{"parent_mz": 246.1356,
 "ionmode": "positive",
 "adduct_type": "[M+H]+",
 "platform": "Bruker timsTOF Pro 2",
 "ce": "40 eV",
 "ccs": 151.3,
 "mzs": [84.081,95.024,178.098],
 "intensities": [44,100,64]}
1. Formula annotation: C12H15N5O
2. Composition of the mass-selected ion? C12H16N5O+
3. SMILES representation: O=C(c1cc[nH]n1)N1CCCC1Cn1cccn1
4. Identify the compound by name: 1-{[1-(1H-pyrazole-3-carbonyl)pyrrolidin-2-yl]methyl}-1H-pyrazole
